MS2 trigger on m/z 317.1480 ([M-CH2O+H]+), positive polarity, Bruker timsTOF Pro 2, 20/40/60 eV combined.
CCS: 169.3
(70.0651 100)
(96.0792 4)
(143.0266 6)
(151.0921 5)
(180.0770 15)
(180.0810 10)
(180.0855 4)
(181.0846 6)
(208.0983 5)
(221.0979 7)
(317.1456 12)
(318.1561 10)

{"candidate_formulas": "C16H21F3N2O3 (+2.5 ppm), C18H22N2O5 (-4.6 ppm), C9H18F4N8O2 (+6.9 ppm); 67 CHNOPSFCl formulas within 10 ppm", "formula": "C16H21F3N2O3", "fragments": "96.0792 C6H10N+, 70.0651 C4H8N+", "groups": "amide, methoxy, secondary amine, benzene ring, pyrrolidine, trifluoromethyl", "smiles": "COC1CNC(C(=O)NC(C)COc2ccccc2C(F)(F)F)C1"}
